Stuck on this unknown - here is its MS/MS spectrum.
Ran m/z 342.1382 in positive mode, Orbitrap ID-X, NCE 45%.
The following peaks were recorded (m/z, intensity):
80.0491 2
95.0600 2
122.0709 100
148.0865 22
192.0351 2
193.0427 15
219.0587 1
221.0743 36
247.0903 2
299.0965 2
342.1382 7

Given [M+H]+, one obtains M = 342.1382 - 1.0073 = 341.1309 Da.
Mass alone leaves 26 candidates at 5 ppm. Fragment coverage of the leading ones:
C17H19N5OS -0.3 ppm, 100%
C16H21ClFN3O2 +0.9 ppm, 98%
C14H20FN5O2S -3.7 ppm, 100%
Result: C17H19N5OS (-0.3 ppm, RDBE 11). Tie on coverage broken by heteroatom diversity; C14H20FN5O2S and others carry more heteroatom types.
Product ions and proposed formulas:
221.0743 C11H13N2OS+, loss of C6H7N3
193.0427 C9H9N2OS+, loss of C8H11N3
148.0865 C8H10N3+, loss of C9H10N2OS
122.0709 C6H8N3+, loss of C11H12N2OS
Product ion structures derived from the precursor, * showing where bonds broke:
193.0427 *N(*)c1nc2ccc(OCC)cc2s1
148.0865 *CCN(CC*)c1ncccn1
Structure: CCOc1ccc2nc(N3CCN(c4ncccn4)CC3)sc2c1 (C17H19N5OS).
